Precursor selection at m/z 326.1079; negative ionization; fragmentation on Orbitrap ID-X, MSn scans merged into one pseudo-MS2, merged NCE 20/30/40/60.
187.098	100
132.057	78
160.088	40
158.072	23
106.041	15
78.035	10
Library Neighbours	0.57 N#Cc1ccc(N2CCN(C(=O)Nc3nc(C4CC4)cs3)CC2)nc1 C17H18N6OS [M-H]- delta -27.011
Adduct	[M-H]-
Neutral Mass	327.1154
Formula	C16H17N5OS
Fragments	187.098 C10H11N4-; 160.088 C9H10N3-; 132.057 C7H6N3-
Smiles	Cc1cc2ncc3c(n2n1)CCN(C(=O)NCc1cccs1)C3
